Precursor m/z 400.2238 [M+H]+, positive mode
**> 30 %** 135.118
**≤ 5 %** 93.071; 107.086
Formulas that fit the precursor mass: C22H29N3O4 (+1.8 ppm), C21H34ClNO4 (-2.8 ppm), C17H35FNO6P (-5.2 ppm), C17H27F2N7O2 (-7.3 ppm), C14H30FN5O7 (+9.0 ppm); 64 CHNOPSFCl formulas within 10 ppm
Which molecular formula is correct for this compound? C22H29N3O4
Inferred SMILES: CC(NC(=O)C12CC3CC(CC(C3)C1)C2)C(=O)Nc1cccc(OCC(N)=O)c1
Chemical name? 2-[(adamantan-1-yl)formamido]-N-[3-(carbamoylmethoxy)phenyl]propanamide
MS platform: Bruker timsTOF Pro 2
Which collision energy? 60 eV
CCS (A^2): 282.7
